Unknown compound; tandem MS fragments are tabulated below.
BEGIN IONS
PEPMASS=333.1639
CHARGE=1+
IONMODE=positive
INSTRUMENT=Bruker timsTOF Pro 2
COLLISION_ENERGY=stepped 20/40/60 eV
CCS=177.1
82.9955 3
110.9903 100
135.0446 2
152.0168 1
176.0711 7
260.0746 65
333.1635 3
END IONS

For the [M+H]+ case the neutral comes to 333.1639 - 1.0073 = 332.1566 Da.
formula_candidates=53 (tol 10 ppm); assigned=C18H24N2O2S; error=+2.3 ppm; rdbe=8
Given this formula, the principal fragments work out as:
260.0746 C14H14NO2S+, loss of diethylamine (C4H11N)
176.0711 C10H10NO2+, loss of C8H15NS
110.9903 C5H3OS+, loss of C13H22N2O
Substructures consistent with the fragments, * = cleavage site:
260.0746 *C(CNC(=O)c1cccs1)c1cccc(OC)c1
176.0711 *C(=O)NCC(*)c1cccc(OC)c1
110.9903 *C(=O)c1cccs1
Record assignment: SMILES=CCN(CC)C(CNC(=O)c1cccs1)c1cccc(OC)c1; formula=C18H24N2O2S
